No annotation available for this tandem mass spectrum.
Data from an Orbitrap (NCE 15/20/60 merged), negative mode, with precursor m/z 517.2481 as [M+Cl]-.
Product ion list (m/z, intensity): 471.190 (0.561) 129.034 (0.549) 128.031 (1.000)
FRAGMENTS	129.034 C9H5O-
FORMULA	C28H38N2O5
RDBE	11
NAME	1-(3,5-dimethylbenzoyl)-N-[(3,4,5-triethoxyphenyl)methyl]piperidine-3-carboxamide
SMILES	CCOc1cc(CNC(=O)C2CCCN(C(=O)c3cc(C)cc(C)c3)C2)cc(OCC)c1OCC
